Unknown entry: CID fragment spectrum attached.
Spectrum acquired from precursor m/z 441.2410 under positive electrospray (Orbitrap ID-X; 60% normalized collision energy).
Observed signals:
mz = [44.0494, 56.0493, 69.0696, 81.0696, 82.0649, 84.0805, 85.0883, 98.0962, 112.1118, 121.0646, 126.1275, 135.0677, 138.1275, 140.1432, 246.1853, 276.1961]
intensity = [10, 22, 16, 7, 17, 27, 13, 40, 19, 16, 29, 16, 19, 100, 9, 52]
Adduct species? [M+H]+
Precursor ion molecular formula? C22H37N2O5S+
Can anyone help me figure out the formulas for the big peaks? 276.1961 C17H26NO2+; 140.1432 C9H18N+; 98.0962 C6H12N+
Fragment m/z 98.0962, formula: C6H12N+
What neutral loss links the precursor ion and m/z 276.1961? C5H11NO3S
Structurally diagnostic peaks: 84.0805 = tetrahydropyridinium (piperidine type)
Which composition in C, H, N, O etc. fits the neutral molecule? C22H36N2O5S
Note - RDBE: 6
Putative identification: tirofiban
What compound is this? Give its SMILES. CCCCS(=O)(=O)NC(Cc1ccc(OCCCCC2CCNCC2)cc1)C(=O)O
